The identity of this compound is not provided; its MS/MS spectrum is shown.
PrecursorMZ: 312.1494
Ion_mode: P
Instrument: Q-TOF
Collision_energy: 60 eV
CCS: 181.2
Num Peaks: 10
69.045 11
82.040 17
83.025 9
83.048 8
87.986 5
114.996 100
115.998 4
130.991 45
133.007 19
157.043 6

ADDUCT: [M+H]+
PRECURSOR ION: C13H22N5O2S+
FRAGMENTS: 133.007 C3H5N2O2S+; 130.991 C3H3N2O2S+; 114.996 C3H3N2OS+; 82.040 C3H4N3+; 69.045 C3H5N2+
FORMULA: C13H21N5O2S
RDBE: 6
GROUPS: sulfonamide; pyrazole
SMILES: CC(C)n1cc(S(=O)(=O)Nc2cnn(C(C)(C)C)c2)cn1
